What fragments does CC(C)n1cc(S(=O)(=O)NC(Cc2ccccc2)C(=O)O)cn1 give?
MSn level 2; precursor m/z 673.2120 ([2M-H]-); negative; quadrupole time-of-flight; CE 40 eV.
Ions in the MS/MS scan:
| m/z | rel. int. | annotation |
| ---: | ---: | ---: |
| 173.039 | 15 | C6H9N2O2S- |
| 188.050 | 3 | C6H10N3O2S- |
| 336.102 | 100 | C15H18N3O4S- |
